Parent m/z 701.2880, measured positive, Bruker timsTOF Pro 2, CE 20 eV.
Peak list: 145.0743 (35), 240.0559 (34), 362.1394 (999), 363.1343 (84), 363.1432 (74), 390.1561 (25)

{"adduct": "[2M+Na]+", "formula": "C18H18FN5O", "precursor_ion": "C36H36F2N10NaO2+", "smiles": "O=C(NCCc1ccccn1)Nc1ccnn1Cc1ccc(F)cc1"}
